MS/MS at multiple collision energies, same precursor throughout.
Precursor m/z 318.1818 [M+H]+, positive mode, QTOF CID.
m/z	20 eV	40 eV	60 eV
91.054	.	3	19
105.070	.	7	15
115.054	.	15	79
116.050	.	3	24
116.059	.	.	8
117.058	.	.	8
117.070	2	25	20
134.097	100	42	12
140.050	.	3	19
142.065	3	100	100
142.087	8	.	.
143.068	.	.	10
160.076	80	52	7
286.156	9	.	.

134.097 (C9H12N+) rules the low-energy spectrum, and 142.065 (C10H8N+) rules the high-energy one.
{"fragments": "160.076 C10H10NO+, 142.065 C10H8N+, 140.050 C10H6N+, 134.097 C9H12N+, 117.070 C9H9+, 116.050 C8H6N+, 115.054 C9H7+, 105.070 C8H9+", "formula": "C17H23N3O3", "smiles": "COC(=O)N1CCC(NC(=O)N2CCc3ccccc3C2)CC1"}
